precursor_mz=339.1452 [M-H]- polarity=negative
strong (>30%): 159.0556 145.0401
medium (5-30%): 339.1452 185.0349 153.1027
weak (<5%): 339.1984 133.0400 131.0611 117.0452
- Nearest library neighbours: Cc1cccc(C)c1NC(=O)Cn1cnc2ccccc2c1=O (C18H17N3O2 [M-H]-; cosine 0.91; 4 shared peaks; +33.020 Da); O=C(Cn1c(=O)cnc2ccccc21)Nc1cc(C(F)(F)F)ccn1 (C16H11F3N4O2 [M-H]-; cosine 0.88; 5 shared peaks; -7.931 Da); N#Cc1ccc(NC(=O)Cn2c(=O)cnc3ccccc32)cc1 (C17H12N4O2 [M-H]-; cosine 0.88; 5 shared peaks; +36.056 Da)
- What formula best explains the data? C18H20N4O3
- Precursor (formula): C18H19N4O3-
- Unsaturation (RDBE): 11
- Which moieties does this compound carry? amide; benzene ring; pyrrolidine
- SMILES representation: O=C(NC1CC1)C1CCCN1C(=O)Cn1c(=O)cnc2ccccc21
- Which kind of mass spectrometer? Orbitrap ID-X
- CE: NCE 15
